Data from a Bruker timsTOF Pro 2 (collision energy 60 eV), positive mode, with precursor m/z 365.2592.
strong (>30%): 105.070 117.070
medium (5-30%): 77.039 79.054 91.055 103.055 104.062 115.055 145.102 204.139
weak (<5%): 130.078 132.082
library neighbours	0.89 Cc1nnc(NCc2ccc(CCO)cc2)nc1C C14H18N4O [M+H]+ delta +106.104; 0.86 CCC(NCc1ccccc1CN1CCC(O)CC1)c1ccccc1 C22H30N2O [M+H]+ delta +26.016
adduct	[M+H]+
neutral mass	364.2515
formula	C24H32N2O
fragments	204.139 C13H18NO+, 117.070 C9H9+, 115.055 C9H7+, 105.070 C8H9+, 104.062 C8H8+, 91.055 C7H7+, 79.054 C6H7+, 77.039 C6H5+
rdbe	10
smiles	OC1CCN(Cc2ccccc2CNCc2ccc(C3CCC3)cc2)CC1
